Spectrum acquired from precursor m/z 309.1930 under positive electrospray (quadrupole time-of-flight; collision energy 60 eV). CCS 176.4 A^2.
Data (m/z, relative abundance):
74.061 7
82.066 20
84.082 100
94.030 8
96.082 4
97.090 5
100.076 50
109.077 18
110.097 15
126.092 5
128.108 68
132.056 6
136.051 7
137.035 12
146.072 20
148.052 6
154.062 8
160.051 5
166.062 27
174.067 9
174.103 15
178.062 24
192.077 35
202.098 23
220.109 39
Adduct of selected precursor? [M+H]+. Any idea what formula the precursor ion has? C15H25N4O3+. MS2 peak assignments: 220.109 C11H14N3O2+, 192.077 C9H10N3O2+, 128.108 C7H14NO+, 100.076 C5H10NO+, 84.082 C5H10N+. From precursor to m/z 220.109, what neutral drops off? C4H11NO. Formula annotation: C15H24N4O3. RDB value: 6. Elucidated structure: C1CCC(Nc2ncc(C(=O)OCC)c(C)n2)CN1CCO.
